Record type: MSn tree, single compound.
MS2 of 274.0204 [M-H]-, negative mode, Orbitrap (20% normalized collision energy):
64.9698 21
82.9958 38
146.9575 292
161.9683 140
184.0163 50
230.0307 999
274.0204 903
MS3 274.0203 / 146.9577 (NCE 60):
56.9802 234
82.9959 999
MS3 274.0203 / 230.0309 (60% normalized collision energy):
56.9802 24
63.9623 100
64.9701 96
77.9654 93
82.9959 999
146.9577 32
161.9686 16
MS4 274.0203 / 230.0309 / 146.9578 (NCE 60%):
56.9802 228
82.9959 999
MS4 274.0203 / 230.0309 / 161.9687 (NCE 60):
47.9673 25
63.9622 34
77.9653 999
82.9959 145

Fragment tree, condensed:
C10H12NO4S2-, minus C6H9NO2 gives C4H3O2S2-
C10H12NO4S2-, minus CO2 gives C9H12NO2S2-, minus C5H9N gives C4H3O2S2-
C10H12NO4S2-, minus CO2 gives C9H12NO2S2-, minus C5H8 gives C4H4NO2S2-
Formula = C10H13NO4S2
Smiles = C1CN(S(=O)(=O)c2cccs2)CCC1C(=O)O
